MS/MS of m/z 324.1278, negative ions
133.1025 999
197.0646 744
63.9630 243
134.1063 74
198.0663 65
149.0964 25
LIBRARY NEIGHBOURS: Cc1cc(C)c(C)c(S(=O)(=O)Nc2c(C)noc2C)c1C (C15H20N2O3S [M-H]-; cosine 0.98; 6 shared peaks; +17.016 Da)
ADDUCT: [M-H]-
CANDIDATE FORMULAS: C16H23NO4S (+0.9 ppm), C9H23N7O2S2 (-1.2 ppm), C17H19N5S (-3.2 ppm), C18H25Cl2N (-4.1 ppm), C17H24FNS2 (+5.1 ppm); 37 CHNOPSFCl formulas within 10 ppm
FORMULA: C16H23NO4S
PRECURSOR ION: C16H22NO4S-
RDBE: 6
SMILES: Cc1cc(C)c(C)c(S(=O)(=O)N2CCCCC2C(=O)O)c1C
INSTRUMENT: Bruker timsTOF Pro 2
COLLISION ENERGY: 40 eV
CCS: 175.3
